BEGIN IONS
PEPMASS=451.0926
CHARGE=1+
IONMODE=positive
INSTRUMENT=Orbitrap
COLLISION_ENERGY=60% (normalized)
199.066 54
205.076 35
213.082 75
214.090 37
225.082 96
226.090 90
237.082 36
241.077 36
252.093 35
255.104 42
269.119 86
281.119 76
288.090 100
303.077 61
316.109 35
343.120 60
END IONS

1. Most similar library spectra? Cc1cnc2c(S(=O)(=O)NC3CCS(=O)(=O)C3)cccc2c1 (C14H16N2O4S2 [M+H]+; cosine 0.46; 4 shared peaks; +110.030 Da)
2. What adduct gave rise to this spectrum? [M+H]+
3. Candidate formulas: C17H16FN6O6P (+0.1 ppm), C13H21F3N4O6S2 (-0.3 ppm), C19H19FN4O4S2 (+4.8 ppm); 187 CHNOPSFCl formulas within 5 ppm
4. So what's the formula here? C17H16FN6O6P
5. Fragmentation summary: 241.077 C14H10FN2O+; 237.082 C15H10FN2+; 225.082 C14H10FN2+; 213.082 C13H10FN2+; 199.066 C12H8FN2+
6. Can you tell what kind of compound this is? Organoheterocyclic compounds > Pyridines and derivatives > Phenylpyridines
7. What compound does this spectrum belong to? Tedizolid phosphate
8. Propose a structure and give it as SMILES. Cn1nnc(-c2ccc(-c3ccc(N4CC(COP(=O)(O)O)OC4=O)cc3F)cn2)n1
